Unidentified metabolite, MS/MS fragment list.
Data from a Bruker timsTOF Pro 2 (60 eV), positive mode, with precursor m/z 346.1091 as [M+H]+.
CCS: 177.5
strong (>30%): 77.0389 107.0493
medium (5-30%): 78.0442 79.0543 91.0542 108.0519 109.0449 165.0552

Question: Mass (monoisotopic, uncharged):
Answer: 345.1013
Question: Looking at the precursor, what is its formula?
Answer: C18H17FNO5+
Question: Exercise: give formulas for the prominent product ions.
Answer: 165.0552 C9H9O3+; 109.0449 C7H6F+; 107.0493 C7H7O+; 91.0542 C7H7+; 79.0543 C6H7+; 77.0389 C6H5+
Question: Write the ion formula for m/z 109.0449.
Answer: C7H6F+
Question: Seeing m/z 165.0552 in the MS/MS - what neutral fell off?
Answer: C9H8FNO2
Question: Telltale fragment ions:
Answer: 109.0449 = fluorobenzyl; 91.0542 = benzyl/tropylium; 77.0389 = phenyl
Question: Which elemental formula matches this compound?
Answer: C18H16FNO5
Question: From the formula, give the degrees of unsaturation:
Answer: 11
Question: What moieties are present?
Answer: carboxylic acid, amide, benzene ring, aryl fluoride
Question: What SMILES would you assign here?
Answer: O=C(O)COc1cccc(CNC(=O)C2Cc3cccc(F)c3O2)c1
